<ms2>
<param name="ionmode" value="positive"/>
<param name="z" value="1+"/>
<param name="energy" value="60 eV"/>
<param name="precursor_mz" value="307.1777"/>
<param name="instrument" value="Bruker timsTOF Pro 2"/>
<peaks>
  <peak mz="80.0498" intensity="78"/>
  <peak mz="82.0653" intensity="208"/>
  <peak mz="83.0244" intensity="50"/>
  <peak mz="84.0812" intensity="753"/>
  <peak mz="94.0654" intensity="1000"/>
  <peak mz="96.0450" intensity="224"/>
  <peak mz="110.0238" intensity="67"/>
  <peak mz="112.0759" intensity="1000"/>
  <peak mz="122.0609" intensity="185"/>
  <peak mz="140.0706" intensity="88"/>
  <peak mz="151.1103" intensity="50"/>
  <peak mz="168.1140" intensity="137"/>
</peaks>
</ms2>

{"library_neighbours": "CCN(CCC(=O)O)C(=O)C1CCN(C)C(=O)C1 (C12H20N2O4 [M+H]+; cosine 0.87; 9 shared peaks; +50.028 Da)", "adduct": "[M+H]+", "formula": "C15H22N4O3", "precursor_ion": "C15H23N4O3+", "fragments": "168.1140 C8H14N3O+; 140.0706 C7H10NO2+; 122.0609 C7H8NO+; 112.0759 C6H10NO+; 96.0450 C5H6NO+; 94.0654 C6H8N+; 84.0812 C5H10N+; 82.0653 C5H8N+", "rdbe": "7", "smiles": "C1(c2nc(C)no2)CCN(C(=O)C2CCN(C)C(=O)C2)CC1"}
